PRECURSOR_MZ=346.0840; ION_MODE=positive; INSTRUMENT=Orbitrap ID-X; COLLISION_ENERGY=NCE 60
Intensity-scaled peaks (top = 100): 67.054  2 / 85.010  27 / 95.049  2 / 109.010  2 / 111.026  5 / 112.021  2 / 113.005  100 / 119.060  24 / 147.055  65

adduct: [M+H]+
neutral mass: 345.0783
precursor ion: C16H16N3O4S+
fragments: 147.055 C8H7N2O+, 119.060 C7H7N2+, 111.026 C6H7S+, 85.010 C4H5S+
formula: C16H15N3O4S
rdbe: 11
groups: carboxylic acid; amide; benzene ring; thiophene; imidazole
smiles: O=C(O)CC(NC(=O)Cn1c(=O)[nH]c2ccccc21)c1cccs1
